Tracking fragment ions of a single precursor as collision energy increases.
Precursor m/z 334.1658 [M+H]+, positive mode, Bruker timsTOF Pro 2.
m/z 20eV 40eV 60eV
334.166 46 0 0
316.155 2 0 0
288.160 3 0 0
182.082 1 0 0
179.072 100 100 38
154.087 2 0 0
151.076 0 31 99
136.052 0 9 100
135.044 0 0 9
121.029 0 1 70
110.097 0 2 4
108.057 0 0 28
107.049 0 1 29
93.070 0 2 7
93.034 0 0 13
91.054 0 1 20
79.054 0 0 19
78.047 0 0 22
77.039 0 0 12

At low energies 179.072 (C10H11O3+) dominates the spectrum; 136.052 (C8H8O2+) does so at high energies.
fragments: 179.072 C10H11O3+, 151.076 C9H11O2+, 136.052 C8H8O2+, 121.029 C7H5O2+, 108.057 C7H8O+, 107.049 C7H7O+, 93.034 C6H5O+, 91.054 C7H7+
formula: C18H23NO5
smiles: COc1cc(C)c(C(=O)N2CC3CCCC3(C(=O)O)C2)cc1OC
